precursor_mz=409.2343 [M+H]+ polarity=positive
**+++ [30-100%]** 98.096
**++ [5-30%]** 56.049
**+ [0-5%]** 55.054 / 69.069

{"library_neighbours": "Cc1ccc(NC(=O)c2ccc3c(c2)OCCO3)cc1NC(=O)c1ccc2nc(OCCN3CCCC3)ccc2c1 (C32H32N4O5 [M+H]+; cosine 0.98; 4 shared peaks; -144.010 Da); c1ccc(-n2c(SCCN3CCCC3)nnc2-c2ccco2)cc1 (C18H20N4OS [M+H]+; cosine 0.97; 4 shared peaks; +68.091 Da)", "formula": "C22H28N6O2", "fragments": "98.096 C6H12N+, 56.049 C3H6N+, 55.054 C4H7+", "smiles": "CC(=O)N1CCC(c2nc(-c3ccc4c(c3)ncn4CCN3CCCC3)no2)CC1", "name": "1-[4-(3-{1-[2-(PYRROLIDIN-1-YL)ETHYL]-1H-1,3-BENZODIAZOL-5-YL}-1,2,4-OXADIAZOL-5-YL)PIPERIDIN-1-YL]ETHAN-1-ONE", "instrument": "Orbitrap ID-X", "collision_energy": "NCE 60"}
